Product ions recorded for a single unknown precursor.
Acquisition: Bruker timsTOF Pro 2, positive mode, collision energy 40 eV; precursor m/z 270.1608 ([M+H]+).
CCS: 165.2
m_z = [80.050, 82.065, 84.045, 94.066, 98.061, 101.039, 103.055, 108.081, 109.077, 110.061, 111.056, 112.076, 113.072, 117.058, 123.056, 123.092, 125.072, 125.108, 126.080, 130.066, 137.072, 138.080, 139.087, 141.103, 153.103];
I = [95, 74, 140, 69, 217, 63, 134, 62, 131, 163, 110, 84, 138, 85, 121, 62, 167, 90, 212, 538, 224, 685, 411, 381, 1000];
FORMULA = C16H19N3O
SMILES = O(C)c1c(CNc2cccc(C#C)c2)c(CC)nn1C
NAME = N-[(3-ethyl-5-methoxy-1-methyl-1H-pyrazol-4-yl)methyl]-3-ethynylaniline
